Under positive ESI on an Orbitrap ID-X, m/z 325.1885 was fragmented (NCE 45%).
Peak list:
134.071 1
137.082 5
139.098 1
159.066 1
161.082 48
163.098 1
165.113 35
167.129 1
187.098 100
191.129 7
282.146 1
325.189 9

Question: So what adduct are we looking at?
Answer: [M+H]+
Question: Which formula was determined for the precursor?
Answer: C16H21N8+
Question: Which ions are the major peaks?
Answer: 191.129 C10H15N4+; 187.098 C10H11N4+; 165.113 C8H13N4+; 161.082 C8H9N4+; 137.082 C6H9N4+
Question: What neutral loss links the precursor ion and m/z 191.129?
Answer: C6H6N4
Question: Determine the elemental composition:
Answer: C16H20N8
Question: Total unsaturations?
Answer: 11
Question: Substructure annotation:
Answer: aniline nitrogen; piperazine; pyrazole; pyrimidine
Question: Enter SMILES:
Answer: CCNc1nccc(N2CCN(c3nccn4nccc34)CC2)n1
